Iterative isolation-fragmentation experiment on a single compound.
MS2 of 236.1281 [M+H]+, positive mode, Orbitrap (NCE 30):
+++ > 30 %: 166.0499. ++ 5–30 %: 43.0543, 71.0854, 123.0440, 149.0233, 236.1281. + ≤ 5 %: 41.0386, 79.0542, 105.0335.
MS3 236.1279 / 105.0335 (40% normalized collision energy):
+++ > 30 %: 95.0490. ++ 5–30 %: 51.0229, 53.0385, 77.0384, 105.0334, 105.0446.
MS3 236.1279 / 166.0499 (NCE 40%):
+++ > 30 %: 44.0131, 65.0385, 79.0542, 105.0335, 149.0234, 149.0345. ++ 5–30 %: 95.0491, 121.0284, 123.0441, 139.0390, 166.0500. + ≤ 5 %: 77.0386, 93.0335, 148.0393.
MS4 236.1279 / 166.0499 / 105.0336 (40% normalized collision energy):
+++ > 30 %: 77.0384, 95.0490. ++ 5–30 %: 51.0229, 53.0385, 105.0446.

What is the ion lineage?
C13H18NO3+, minus C6H13NO2 gives C7H5O+
C13H18NO3+, minus C5H10 gives C8H8NO3+, minus CH3NO2 gives C7H5O+
Elemental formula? C13H17NO3. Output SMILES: CC(C)(C)CNC(=O)c1ccc(C(=O)O)cc1. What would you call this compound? 4-[(2,2-dimethylpropyl)carbamoyl]benzoic acid.
